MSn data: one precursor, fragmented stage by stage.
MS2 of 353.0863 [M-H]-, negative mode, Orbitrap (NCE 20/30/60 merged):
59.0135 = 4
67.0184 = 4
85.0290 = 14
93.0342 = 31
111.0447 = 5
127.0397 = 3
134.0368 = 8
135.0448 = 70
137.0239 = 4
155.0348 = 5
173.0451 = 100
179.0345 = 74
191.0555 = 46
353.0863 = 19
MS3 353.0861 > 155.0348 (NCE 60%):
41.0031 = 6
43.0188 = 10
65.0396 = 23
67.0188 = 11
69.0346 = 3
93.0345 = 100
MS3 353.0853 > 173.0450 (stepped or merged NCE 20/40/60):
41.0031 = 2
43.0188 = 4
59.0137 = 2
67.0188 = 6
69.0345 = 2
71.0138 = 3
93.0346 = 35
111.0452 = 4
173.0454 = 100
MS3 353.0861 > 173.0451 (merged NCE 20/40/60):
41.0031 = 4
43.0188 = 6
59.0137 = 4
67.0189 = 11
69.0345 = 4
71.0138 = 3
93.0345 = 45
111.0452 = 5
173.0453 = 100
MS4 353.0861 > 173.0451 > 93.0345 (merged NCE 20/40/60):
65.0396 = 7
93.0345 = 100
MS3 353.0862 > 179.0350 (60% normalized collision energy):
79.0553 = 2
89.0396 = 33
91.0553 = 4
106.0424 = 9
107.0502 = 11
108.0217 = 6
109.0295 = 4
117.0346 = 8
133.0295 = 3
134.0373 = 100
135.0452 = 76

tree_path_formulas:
C16H17O9- -(C9H10O5)-> C7H7O4-
C16H17O9- -(C9H8O4)-> C7H9O5- -(CH4O4)-> C6H5O-
C16H17O9- -(C7H10O5)-> C9H7O4-
{"formula": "C16H18O9", "class": "Alcohols and polyols", "np_class": "Shikimates and Phenylpropanoids; Phenylpropanoids (C6-C3)", "smiles": "O=C(C=Cc1ccc(O)c(O)c1)OC1C(O)CC(O)(C(=O)O)CC1O", "name": "Cryptochlorogenic acid"}
